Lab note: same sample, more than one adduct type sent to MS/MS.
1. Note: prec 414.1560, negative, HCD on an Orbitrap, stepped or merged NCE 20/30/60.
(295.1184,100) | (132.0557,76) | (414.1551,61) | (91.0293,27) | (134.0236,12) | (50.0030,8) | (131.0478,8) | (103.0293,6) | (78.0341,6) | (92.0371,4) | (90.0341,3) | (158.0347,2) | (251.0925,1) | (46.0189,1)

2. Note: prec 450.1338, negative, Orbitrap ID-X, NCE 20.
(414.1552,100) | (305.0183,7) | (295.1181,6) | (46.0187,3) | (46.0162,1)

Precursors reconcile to 415.1633 from 414.1560 as [M-H]-, 415.1644 from 450.1338 as [M+Cl]-.
1. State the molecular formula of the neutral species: C23H21N5O3
2. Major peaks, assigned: from the [M-H]- precursor, 295.1184 C16H15N4O2-, 134.0236 C7H4NO2-, 132.0557 C7H6N3-, 131.0478 C7H5N3-, 103.0293 C6H3N2-
3. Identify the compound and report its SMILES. c1(OCC)ccc(NC(=O)Cc2nnc3ccc(C(=O)Nc4ccccc4)cn23)cc1
4. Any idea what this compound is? 3-{[(4-ETHOXYPHENYL)CARBAMOYL]METHYL}-N-PHENYL-[1,2,4]TRIAZOLO[4,3-A]PYRIDINE-6-CARBOXAMIDE
